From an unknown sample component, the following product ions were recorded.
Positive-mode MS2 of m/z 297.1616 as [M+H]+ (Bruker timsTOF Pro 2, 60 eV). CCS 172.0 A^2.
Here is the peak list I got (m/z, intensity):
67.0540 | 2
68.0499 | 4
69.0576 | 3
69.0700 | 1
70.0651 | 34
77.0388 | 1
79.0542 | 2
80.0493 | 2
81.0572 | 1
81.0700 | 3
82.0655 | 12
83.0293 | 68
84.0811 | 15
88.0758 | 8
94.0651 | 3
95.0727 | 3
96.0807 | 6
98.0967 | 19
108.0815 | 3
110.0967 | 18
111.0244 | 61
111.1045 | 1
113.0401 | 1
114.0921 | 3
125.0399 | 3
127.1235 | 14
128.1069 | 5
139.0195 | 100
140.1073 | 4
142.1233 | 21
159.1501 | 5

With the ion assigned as [M+H]+, the free molecule has mass 297.1616 - 1.0073 = 296.1543.
Filtering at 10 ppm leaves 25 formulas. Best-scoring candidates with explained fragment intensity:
C8H21FN8OS +0.1 ppm, 85%
C15H21FN2O3 +2.4 ppm, 100%
C10H22ClFN6O +5.3 ppm, 66%
C18H20N2O2 +6.2 ppm, 84%
Formula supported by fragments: C15H21FN2O3, +2.4 ppm, RDBE 6.
Fragment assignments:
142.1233 C8H16NO+, loss of C7H6FNO2
139.0195 C7H4FO2+, loss of C8H18N2O
111.0244 C6H4FO+, loss of C9H18N2O2
110.0967 C7H12N+, loss of C8H10FNO3
98.0967 C6H12N+, loss of C9H10FNO3
83.0293 C5H4F+, loss of C10H18N2O3
70.0651 C4H8N+, loss of C11H14FNO3; pyrrolinium (proline/pyrrolidine immonium)
Putative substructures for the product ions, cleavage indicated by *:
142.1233 *CC1CCN(CCOC)C1
139.0195 *C(=O)c1cc(F)ccc1O
111.0244 *c1cc(F)ccc1O
110.0967 *CCN1CCC(C*)C1
In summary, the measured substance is COCCN1CCC(CNC(=O)c2cc(F)ccc2O)C1, of composition C15H21FN2O3.
